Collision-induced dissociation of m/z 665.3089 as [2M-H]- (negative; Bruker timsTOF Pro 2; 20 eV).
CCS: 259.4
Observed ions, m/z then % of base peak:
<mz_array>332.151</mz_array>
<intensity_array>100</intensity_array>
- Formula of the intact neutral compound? C18H23NO5
